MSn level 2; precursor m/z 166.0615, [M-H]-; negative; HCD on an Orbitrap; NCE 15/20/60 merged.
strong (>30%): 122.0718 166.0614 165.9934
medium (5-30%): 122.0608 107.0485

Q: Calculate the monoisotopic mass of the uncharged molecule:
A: 167.0695
Q: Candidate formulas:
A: C7H9N3O2 (-4.2 ppm)
Q: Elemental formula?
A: C7H9N3O2
Q: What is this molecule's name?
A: 2-[methyl(pyrazin-2-yl)amino]acetic acid
Q: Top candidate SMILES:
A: CN(CC(=O)O)c1cnccn1
